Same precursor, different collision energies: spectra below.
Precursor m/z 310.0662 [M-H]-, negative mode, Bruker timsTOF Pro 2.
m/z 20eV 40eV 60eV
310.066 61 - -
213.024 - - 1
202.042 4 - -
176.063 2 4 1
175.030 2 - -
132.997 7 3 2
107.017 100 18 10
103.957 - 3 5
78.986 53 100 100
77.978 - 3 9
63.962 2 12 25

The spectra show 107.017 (C3H7O2S-) as the strongest signal at low energy, with 78.986 (CH3O2S-) taking its place at high energy.
{"fragments": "107.017 C3H7O2S-, 78.986 CH3O2S-, 63.962 O2S-", "formula": "C13H14FN3O3S", "smiles": "CCS(=O)(=O)CC(=O)Nc1ccc(-n2cccn2)c(F)c1", "name": "2-(ethanesulfonyl)-N-[3-fluoro-4-(1H-pyrazol-1-yl)phenyl]acetamide"}
